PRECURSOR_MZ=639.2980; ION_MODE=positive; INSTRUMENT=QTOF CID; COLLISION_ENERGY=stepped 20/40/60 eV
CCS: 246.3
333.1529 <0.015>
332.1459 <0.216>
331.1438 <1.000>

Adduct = [2M+Na]+
Formula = C16H21FN2O3
